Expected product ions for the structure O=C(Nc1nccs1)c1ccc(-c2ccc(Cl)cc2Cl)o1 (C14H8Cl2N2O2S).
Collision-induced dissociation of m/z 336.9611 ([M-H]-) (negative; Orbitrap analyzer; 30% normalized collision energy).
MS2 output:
41.0027, 26 / 41.9980, 3 / 56.9797, 7 / 57.9750, 3 / 124.9803, 53 / 168.9602, 62 / 210.9705, 100 / 278.9709, 10 / 336.9586, 43
